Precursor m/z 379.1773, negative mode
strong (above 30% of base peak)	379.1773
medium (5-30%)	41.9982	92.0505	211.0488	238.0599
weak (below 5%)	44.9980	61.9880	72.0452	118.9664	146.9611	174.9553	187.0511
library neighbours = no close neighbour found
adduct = [M-H]-
candidate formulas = C21H24N4O3 (-0.7 ppm), C18H30F2O4S (+3.4 ppm), C18H25FN4O4 (-3.7 ppm); 34 CHNOPSFCl formulas within 5 ppm
formula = C21H24N4O3
smiles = CCC(=O)N1CCCN(C(=O)c2cccc(NC(=O)c3cccnc3)c2)CC1
instrument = Orbitrap ID-X, MSn scans merged into one pseudo-MS2
collision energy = merged NCE 20/40/60
